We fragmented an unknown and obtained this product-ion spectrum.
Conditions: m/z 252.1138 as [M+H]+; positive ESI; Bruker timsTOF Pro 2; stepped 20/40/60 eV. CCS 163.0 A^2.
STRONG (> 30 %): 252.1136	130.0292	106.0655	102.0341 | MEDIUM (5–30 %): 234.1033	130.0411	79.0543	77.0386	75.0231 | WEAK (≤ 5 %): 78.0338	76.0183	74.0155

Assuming [M+H]+, what neutral mass results? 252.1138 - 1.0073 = 251.1065 Da.
Note: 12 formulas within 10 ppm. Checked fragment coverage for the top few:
C12H14FN3O2 -1.9 ppm, 90%
C15H13N3O +2.6 ppm, 98%
C13H18NO2P -4.0 ppm, 90%
C14H18ClNO -4.7 ppm, 76%
C8H10FN9 +8.8 ppm, 76%
We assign C15H13N3O, which fits the MS/MS peaks best (+2.6 ppm; RDBE = 11).
The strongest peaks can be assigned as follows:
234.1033 C15H12N3+, loss of water (H2O)
130.0292 C8H4NO+, loss of C7H10N2
106.0655 C7H8N+, loss of C8H6N2O
102.0341 C7H4N+, loss of C8H10N2O
79.0543 C6H7+, loss of C9H7N3O
77.0386 C6H5+, loss of C9H9N3O; phenyl
76.0183 C5H2N+, loss of C10H12N2O
75.0231 C6H3+, loss of C9H11N3O
So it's O=C(NCc1ncccc1C)c1cccc(C#N)c1, which fits C15H13N3O.
